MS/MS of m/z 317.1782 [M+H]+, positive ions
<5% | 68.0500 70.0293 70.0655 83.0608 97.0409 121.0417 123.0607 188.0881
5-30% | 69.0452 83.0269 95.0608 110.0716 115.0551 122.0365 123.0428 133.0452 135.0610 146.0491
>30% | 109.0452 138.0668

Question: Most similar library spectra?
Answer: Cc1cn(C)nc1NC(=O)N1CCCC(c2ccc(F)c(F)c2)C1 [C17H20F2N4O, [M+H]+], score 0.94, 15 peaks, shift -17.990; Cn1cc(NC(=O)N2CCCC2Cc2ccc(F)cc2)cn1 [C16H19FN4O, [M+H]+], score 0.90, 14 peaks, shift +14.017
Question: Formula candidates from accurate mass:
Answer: C19H25ClN2 (+0.9 ppm), C17H21FN4O (+3.1 ppm), C12H21F5N4 (+7.2 ppm), C10H18F2N10 (+8.0 ppm); 24 CHNOPSFCl formulas within 10 ppm
Question: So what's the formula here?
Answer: C17H21FN4O
Question: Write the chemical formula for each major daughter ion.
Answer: 138.0668 C6H8N3O+, 135.0610 C9H8F+, 110.0716 C5H8N3+, 109.0452 C7H6F+, 69.0452 C3H5N2+
Question: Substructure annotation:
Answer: urea, benzene ring, pyrrolidine, pyrazole, aryl fluoride
Question: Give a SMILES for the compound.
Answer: Cc1cc(NC(=O)N2CCCC2Cc2ccc(F)cc2)n(C)n1
Question: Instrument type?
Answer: Bruker timsTOF Pro 2
Question: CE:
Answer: 60 eV
Question: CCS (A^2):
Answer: 171.7
